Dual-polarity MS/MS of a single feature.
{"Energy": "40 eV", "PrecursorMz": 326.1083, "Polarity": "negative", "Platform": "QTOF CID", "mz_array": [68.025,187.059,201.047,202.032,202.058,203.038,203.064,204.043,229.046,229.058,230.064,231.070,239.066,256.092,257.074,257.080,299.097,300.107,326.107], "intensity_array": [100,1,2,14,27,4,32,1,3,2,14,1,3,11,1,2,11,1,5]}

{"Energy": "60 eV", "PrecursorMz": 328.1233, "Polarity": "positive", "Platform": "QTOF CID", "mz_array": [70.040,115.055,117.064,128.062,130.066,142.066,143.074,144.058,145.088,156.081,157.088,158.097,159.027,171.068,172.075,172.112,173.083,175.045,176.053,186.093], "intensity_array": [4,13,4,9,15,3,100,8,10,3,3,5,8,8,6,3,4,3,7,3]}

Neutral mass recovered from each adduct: 327.1156 from 326.1083 as [M-H]-; 327.1160 from 328.1233 as [M+H]+.
Formula	C16H17N5OS
Fragments	from the [M+H]+ precursor, 176.053 C10H10NS+; 159.027 C10H7S+; 70.040 C2H4N3+
Smiles	O=C(CCn1cncn1)Nc1nc2c3c(ccc2s1)CCCC3
